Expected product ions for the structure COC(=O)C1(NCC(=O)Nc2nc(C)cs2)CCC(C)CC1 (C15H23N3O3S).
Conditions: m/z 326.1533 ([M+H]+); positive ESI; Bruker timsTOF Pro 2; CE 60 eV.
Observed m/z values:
peak_mz = 67.055; 73.011; 88.022; 93.070; 95.086; 115.033; 124.113; 152.108
intensity = 0.14; 0.10; 0.09; 0.09; 0.65; 1.00; 0.49; 0.09
Ion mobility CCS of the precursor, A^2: 179.2
